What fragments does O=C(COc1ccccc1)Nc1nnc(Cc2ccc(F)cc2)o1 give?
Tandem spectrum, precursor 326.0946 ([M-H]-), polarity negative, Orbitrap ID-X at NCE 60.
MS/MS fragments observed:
117.0451 <1.00> 93.0339 <0.80>(C6H5O-) 175.0503 <0.61> 41.0140 <0.09>(CHN2-) 41.9980 <0.08>(CNO-) 133.0287 <0.04> 82.0166 <0.04>(C3H2N2O-) 81.0088 <0.04>(C3HN2O-) 97.0276 <0.03>(C3H3N3O-)
